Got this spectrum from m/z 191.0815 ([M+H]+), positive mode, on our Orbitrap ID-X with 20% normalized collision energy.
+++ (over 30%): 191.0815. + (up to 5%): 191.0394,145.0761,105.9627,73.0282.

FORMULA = C10H10N2O2
SMILES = Cc1ccc2c(c1)ncn2CC(=O)O
